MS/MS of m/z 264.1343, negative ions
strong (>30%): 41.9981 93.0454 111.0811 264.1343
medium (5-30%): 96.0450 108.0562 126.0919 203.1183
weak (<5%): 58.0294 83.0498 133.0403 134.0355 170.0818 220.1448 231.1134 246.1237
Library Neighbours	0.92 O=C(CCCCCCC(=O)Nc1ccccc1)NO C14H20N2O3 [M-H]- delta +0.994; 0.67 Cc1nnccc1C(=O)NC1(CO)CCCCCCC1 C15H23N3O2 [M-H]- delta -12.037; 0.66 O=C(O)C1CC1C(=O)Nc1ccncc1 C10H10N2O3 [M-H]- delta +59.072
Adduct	[M-H]-
Candidate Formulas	C7H20N7O2P (-0.1 ppm), C13H22ClF2N (+2.6 ppm), C13H19N3O3 (-4.0 ppm); 5 CHNOPSFCl formulas within 5 ppm
Formula	C13H19N3O3
Fragments	111.0811 C7H11O-, 93.0454 C5H5N2-, 41.9981 CNO-
Rdbe	6
Class	Pyridines and derivatives
Groups	amide; pyridine
Smiles	O=C(CCCCCCC(=O)Nc1cccnc1)NO
Name	pyroxamide
Instrument	Orbitrap ID-X
Collision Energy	NCE 20/30/60 merged
